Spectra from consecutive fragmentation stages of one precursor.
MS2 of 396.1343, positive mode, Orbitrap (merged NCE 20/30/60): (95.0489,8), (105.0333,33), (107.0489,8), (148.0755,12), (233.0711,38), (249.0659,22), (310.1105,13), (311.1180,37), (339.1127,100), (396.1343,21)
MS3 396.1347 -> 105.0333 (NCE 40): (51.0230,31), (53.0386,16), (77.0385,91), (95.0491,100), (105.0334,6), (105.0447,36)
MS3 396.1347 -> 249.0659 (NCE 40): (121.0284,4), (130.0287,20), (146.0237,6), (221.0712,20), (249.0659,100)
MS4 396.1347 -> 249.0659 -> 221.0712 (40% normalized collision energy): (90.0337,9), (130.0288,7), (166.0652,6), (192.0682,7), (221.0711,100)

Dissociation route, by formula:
C24H18N3O3+ -(C17H13N3O2)-> C7H5O+
C24H18N3O3+ -(C9H9NO)-> C15H9N2O2+ -(CO)-> C14H9N2O+
Adduct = [M+H]+
Formula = C24H17N3O3
Smiles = CN1C(=O)c2ccccc2-n2c(nc3ccccc3c2=O)C12OC2c1ccccc1
